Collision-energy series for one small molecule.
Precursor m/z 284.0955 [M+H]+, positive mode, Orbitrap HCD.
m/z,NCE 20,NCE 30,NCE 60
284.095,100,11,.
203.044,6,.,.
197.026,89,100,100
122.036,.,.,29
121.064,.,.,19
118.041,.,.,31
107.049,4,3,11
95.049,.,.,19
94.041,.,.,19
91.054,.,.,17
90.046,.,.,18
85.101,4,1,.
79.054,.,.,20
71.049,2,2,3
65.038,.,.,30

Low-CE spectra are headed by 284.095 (C13H18NO4S+); high-CE spectra are headed by 197.026 (C9H9O3S+).
fragments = 197.026 C9H9O3S+, 121.064 C8H9O+, 118.041 C8H6O+, 91.054 C7H7+, 90.046 C7H6+
formula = C13H17NO4S
smiles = c1cc(C(=O)NC2CCOC2)cc(S(C)(=O)=O)c1C
